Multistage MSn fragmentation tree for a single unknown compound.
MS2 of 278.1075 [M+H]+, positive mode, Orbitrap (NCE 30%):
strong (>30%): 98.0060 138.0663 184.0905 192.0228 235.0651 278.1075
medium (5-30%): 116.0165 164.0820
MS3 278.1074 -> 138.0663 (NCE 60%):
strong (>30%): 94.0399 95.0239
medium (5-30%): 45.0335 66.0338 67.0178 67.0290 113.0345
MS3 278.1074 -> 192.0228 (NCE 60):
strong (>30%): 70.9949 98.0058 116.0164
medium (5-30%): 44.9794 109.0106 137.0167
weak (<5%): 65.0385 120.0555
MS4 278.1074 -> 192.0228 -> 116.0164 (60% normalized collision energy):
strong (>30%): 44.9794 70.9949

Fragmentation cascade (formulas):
C12H16N5OS+ -(C6H8N2S)-> C6H8N3O+
Formula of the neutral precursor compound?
C12H15N5OS
Propose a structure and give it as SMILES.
O=C(c1ccn[nH]1)N1CCN(Cc2cscn2)CC1
